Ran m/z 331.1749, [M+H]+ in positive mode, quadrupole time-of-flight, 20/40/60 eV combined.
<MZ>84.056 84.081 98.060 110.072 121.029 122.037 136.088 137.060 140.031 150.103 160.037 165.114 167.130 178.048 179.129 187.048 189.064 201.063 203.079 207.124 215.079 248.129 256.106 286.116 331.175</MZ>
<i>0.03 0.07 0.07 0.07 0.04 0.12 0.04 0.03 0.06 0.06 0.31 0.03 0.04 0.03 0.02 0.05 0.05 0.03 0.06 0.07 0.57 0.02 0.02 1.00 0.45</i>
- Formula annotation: C15H21F3N4O
- Canonical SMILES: Cc1cc(C(F)(F)F)cc(N2CCN(CCN(C)C)C(=O)C2)n1
- What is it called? 1-[2-(dimethylamino)ethyl]-4-[6-methyl-4-(trifluoromethyl)pyridin-2-yl]piperazin-2-one
